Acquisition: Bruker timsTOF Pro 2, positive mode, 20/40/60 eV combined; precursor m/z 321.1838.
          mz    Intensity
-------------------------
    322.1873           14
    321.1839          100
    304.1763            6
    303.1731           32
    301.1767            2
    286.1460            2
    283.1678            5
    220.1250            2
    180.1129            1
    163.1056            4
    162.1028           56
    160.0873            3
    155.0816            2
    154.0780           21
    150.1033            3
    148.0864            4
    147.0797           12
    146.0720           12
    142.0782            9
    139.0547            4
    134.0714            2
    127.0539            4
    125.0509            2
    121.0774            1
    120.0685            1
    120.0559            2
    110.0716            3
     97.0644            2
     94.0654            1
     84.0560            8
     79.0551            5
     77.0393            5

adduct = [M+H]+
neutral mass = 320.1761
formula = C15H21FN6O
smiles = CCc1ncnc(NCC2CC(c3nncn3C)CC2O)c1F
